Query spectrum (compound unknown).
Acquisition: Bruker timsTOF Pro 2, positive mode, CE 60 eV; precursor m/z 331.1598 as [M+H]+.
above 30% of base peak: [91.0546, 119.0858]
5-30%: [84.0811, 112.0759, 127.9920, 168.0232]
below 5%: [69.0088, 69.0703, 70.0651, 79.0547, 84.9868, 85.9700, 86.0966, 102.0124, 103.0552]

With [M+H]+ as the ion type, we get M = 331.1598 - 1.0073 = 330.1525.
formula_candidates=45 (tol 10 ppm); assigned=C17H22N4OS; error=+3.3 ppm; rdbe=9
Key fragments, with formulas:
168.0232 C6H6N3OS+, loss of C11H17N
127.9920 C3H2N3OS+, loss of C14H21N
119.0858 C9H11+, loss of C8H12N4OS
112.0759 C6H10NO+, loss of C11H13N3S
84.0811 C5H10N+, loss of C12H13N3OS
69.0703 C5H9+, loss of C12H14N4OS
Substructure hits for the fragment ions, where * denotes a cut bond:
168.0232 *C(=O)Nc1nnc(C(*)(C)C)s1
127.9920 *C(=O)Nc1nnc(*)s1
119.0858 *C(C)(C)c1ccccc1
112.0759 *C(=O)N1CCCC1C
Correct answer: CC1CCCN1C(=O)Nc1nnc(C(C)(C)c2ccccc2)s1 with formula C17H22N4OS
